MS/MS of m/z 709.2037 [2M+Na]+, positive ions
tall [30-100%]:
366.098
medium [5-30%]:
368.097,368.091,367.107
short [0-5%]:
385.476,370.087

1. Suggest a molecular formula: C18H18ClN3O2
2. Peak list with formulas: 366.098 C18H18ClN3NaO2+
3. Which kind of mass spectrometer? Bruker timsTOF Pro 2
4. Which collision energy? 20 eV
5. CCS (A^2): 263.0
